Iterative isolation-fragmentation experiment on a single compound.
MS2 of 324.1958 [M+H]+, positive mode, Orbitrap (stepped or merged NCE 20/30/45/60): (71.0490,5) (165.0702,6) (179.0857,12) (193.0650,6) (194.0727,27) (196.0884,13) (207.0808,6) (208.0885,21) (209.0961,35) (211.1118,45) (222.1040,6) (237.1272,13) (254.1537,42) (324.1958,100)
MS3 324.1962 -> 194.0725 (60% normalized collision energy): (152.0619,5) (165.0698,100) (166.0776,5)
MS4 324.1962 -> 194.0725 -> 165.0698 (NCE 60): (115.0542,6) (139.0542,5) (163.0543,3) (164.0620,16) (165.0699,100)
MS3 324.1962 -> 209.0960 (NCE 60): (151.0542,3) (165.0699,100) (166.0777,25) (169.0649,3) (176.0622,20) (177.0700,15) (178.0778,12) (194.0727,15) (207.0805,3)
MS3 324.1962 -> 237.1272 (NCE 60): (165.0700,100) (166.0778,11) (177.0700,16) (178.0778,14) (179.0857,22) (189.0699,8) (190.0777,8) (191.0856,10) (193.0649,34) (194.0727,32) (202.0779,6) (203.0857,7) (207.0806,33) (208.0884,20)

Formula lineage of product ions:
C21H26NO2+ -(C7H16NO)-> C14H10O+ -(CHO)-> C13H9+
C21H26NO2+ -(C6H13NO)-> C15H13O+
C21H26NO2+ -(C4H9NO)-> C17H17O+
What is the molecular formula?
C21H25NO2
Best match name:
1-[5-(4-METHOXYPHENYL)-1-METHYL-1,2,3,4-TETRAHYDROISOQUINOLIN-2-YL]BUTAN-1-ONE
Propose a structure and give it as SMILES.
CCCC(=O)N1CCc2c(-c3ccc(OC)cc3)cccc2C1C
